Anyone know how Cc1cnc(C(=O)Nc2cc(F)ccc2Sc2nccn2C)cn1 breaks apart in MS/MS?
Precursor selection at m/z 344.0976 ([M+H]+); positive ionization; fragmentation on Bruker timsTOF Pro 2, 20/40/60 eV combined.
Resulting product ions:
- high (above 30% of base peak): 93.045 / 344.098
- mid (5-30%): 71.990 / 113.017 / 250.045 / 262.045 / 294.115 / 326.087
- low (below 5%): 66.034 / 83.060 / 121.040
CCS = 177.5
